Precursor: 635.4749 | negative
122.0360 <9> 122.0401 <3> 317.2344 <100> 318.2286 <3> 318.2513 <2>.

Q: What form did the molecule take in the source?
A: [2M-H]-
Q: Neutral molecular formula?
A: C18H30N4O
Q: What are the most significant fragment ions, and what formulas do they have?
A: 317.2344 C18H29N4O-; 122.0360 C5H4N3O-
Q: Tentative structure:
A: O=C(CCc1nnc[nH]1)NCC1(C2CCCCC2)CCCCC1
Q: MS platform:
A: Bruker timsTOF Pro 2
Q: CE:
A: 60 eV
Q: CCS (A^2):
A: 256.7
